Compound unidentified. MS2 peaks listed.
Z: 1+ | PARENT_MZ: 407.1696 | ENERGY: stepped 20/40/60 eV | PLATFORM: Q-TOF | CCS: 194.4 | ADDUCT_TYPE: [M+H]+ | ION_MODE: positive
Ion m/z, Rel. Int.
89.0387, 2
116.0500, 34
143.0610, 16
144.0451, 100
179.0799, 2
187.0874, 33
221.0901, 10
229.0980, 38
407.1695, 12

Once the [M+H]+ adduct is accounted for, M = 407.1696 - 1.0073 = 406.1623 Da.
Of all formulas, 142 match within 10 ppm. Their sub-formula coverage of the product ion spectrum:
C13H21F3N10S -0.1 ppm, 100%
C20H21F3N4O2 +1.6 ppm, 100%
C18H18N10O2 +2.2 ppm, 100%
The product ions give C20H21F3N4O2 and C18H18N10O2 the same support; formula: C20H21F3N4O2 (+1.6 ppm, RDBE 11).
Candidate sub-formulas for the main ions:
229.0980 C13H13N2O2+, loss of C7H9F3N2
221.0901 C9H12F3N2O+, loss of C11H10N2O
116.0500 C8H6N+, loss of C12H16F3N3O2
Portions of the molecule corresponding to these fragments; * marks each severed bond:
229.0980 *C1COCCN1C(=O)c1cccc2cc[nH]c12
221.0901 *OCC(*)c1c(C)nn(CC(F)(F)F)c1C
116.0500 *c1cccc2cc[nH]c12
With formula C20H21F3N4O2, the structure that explains the spectrum is Cc1nn(CC(F)(F)F)c(C)c1C1COCCN1C(=O)c1cccc2cc[nH]c12.
